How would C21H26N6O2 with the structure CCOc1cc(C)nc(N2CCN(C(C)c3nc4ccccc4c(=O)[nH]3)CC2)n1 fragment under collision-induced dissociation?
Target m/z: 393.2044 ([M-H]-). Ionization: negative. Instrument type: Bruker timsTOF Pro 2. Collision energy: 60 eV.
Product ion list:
[67.030|27;82.032|31;106.040|41;116.037|65;117.052|29;124.052|354;136.053|23;145.041|58;150.068|135;152.082|97;158.049|137;171.057|999;173.072|253;183.041|31;184.050|127;188.081|127;197.056|29;198.063|73;200.081|36;214.100|122]
Ion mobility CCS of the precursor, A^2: 207.5
